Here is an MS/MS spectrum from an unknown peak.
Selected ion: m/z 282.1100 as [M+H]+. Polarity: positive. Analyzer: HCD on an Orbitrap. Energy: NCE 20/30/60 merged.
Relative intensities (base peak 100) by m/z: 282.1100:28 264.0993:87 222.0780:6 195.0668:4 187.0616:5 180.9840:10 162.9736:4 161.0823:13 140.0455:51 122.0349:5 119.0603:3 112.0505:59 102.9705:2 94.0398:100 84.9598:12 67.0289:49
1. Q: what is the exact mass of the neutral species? 281.1025
2. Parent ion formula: C13H12N7O+
3. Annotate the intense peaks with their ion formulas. 264.0993 C13H10N7+; 161.0823 C8H9N4+; 94.0398 C4H4N3+
4. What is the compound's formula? C13H11N7O
5. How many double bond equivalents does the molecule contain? 12
6. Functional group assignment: amide; aniline nitrogen; benzene ring
7. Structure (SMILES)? Nc1nccnc1C(=O)Nc1ccccc1-c1ncn[nH]1
